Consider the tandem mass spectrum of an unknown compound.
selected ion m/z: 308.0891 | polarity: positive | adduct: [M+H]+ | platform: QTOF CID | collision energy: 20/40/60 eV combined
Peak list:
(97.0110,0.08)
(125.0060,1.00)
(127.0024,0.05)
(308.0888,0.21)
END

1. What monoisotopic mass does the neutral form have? 307.0813
2. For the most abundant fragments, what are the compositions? 125.0060 C6H5OS+; 97.0110 C5H5S+
3. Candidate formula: C14H17N3OS2
4. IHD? 8
5. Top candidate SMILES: Cc1csc(N2CCN(C(=O)c3sccc3C)CC2)n1
